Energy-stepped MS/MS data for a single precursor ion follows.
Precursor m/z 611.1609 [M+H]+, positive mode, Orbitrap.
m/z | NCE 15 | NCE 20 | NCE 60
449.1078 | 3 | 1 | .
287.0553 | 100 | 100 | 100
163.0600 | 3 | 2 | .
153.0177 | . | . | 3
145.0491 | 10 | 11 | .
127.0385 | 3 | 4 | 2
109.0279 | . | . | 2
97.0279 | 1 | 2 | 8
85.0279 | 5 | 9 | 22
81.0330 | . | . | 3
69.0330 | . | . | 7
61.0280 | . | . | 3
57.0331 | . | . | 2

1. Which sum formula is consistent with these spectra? C27H30O16
2. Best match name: Kaempferol 3-O-gentiobioside
3. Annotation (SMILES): O=c1c(OC2OC(COC3OC(CO)C(O)C(O)C3O)C(O)C(O)C2O)c(-c2ccc(O)cc2)oc2cc(O)cc(O)c12
4. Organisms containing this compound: Senna alata, Tribulus terrestris and 6 more
